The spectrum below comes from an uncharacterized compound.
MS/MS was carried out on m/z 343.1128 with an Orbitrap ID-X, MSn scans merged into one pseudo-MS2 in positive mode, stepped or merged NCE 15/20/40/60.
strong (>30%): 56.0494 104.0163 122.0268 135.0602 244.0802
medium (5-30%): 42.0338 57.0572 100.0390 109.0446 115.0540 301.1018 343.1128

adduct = [M+H]+
formula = C15H19FN2O4S
smiles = O=C(CNC(C)=O)N1CCC(c2ccccc2F)S(=O)(=O)CC1
